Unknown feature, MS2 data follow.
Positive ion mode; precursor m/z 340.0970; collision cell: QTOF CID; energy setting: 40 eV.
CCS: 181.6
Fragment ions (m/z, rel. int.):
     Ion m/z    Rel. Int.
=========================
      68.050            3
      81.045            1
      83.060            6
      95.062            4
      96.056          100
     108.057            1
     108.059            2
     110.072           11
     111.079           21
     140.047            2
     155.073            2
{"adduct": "[M+H]+", "neutral_mass": "339.0889", "fragments": "110.072 C5H8N3+; 96.056 C4H6N3+; 83.060 C4H7N2+", "formula": "C14H17N3O5S", "rdbe": "8", "smiles": "C(NS(=O)(=O)c1ccc(OCC)cc1)(C(=O)O)c1ccnn1C", "name": "2-(4-ethoxybenzenesulfonamido)-2-(1-methyl-1H-pyrazol-5-yl)acetic acid"}
